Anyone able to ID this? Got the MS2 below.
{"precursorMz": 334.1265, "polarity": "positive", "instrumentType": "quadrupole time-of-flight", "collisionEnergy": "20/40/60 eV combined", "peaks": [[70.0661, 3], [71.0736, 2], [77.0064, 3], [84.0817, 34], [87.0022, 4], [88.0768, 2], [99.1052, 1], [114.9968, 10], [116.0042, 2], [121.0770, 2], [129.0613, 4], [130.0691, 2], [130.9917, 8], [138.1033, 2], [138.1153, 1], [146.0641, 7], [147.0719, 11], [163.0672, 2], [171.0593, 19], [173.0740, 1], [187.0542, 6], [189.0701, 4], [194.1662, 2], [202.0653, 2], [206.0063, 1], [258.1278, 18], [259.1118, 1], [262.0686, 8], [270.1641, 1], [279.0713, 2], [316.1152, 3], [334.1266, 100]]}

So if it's [M+H]+, the molecule itself is 334.1265 - 1.0073 = 333.1192 Da.
Against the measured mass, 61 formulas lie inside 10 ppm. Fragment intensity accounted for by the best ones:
C8H18F3N7O2S -0.8 ppm, 62%
C9H22F2N5O2PS -2.3 ppm, 61%
C11H17F2N7OS +2.7 ppm, 62%
C13H23N3O3S2 +3.4 ppm, 69%
Top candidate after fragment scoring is C13H23N3O3S2 at +3.4 ppm with RDBE 4.
Product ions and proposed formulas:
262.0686 C9H16N3O2S2+, loss of C4H8O
258.1278 C11H20N3O2S+, loss of C2H4OS
187.0542 C7H11N2O2S+, loss of C6H13NOS
171.0593 C7H11N2OS+, loss of C6H13NO2S
147.0719 C6H13NOS+, loss of C7H11N2O2S
146.0641 C6H12NOS+, loss of C7H12N2O2S
130.9917 C3H3N2O2S+, loss of C10H21NOS
114.9968 C3H3N2OS+, loss of C10H21NO2S
84.0817 C5H10N+, loss of C8H14N2O3S2
For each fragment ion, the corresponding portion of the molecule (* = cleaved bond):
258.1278 *N(CC(*)(C)C)S(=O)(=O)c1cn(C(C)CC)cn1
187.0542 *S(=O)(=O)c1cn(C(C)CC)cn1
147.0719 *N1CCS(=O)C(C)(C)C1
146.0641 *N1CCS(=O)C(C)(C)C1
Which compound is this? 4-{[1-(butan-2-yl)-1H-imidazol-4-yl]sulfonyl}-2,2-dimethyl-1lambda4-thiomorpholin-1-one, C13H23N3O3S2, SMILES CCC(C)n1cnc(S(=O)(=O)N2CCS(=O)C(C)(C)C2)c1.
